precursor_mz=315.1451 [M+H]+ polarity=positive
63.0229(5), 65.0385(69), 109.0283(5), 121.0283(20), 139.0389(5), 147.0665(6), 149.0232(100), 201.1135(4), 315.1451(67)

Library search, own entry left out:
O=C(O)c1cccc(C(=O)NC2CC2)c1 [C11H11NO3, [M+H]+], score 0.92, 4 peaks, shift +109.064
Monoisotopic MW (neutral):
314.1379
Formula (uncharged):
C16H18N4O3
Assign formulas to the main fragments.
149.0232 C8H5O3+, 147.0665 C7H7N4+, 121.0283 C7H5O2+, 109.0283 C6H5O2+, 65.0385 C5H5+, 63.0229 C5H3+
rdbe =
10
What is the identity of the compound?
7-(2H-1,3-BENZODIOXOLE-5-CARBONYL)-3-(PROPAN-2-YL)-5H,6H,7H,8H-[1,2,4]TRIAZOLO[4,3-A]PYRAZINE
Suggested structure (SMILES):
CC(C)c1nnc2n1CCN(C(=O)c1ccc3c(c1)OCO3)C2
Instrument:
Orbitrap ID-X, MSn scans merged into one pseudo-MS2
Collision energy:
stepped or merged NCE 20/40/45/60
